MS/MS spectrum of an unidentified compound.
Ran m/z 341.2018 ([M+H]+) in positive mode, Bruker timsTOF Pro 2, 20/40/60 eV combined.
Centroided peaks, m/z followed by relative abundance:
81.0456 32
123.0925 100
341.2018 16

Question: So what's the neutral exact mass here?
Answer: 340.1933
Question: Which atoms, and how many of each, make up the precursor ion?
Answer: C16H29N4O2S+
Question: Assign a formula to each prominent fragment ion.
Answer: 123.0925 C7H11N2+; 81.0456 C4H5N2+
Question: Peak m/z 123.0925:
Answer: C7H11N2+
Question: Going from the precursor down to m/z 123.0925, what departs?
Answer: C9H18N2O2S
Question: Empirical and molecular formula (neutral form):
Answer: C16H28N4O2S
Question: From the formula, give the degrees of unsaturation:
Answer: 5
Question: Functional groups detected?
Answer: tertiary amine, sulfonamide, pyrazole
Question: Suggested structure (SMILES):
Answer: C1CCN(S(=O)(=O)C2(C)CC2)CCN1Cc1cnn(CCC)c1
